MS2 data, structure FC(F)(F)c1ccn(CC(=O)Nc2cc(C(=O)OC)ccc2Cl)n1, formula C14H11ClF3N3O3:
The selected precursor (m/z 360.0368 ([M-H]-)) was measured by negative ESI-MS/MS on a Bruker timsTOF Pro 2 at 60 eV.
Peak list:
68.996  0.12 <CF3->
82.010  0.12
89.015  0.07 <C5HN2->
89.027  0.14 <C6H3N->
89.029  0.10
109.021  0.18 <C5H2FN2->
116.027  0.02
117.022  0.27
125.003  0.06
127.995  0.02
129.027  0.39 <C5H3F2N2->
135.018  1.00 <C4H2F3N2->
148.041  0.08 <C8H6NO2->
175.013  0.02
176.035  0.03 <C9H6NO3->
196.053  0.02
198.033  0.02
259.999  0.02 <C12H5ClN2O3->
Ion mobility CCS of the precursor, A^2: 179.6
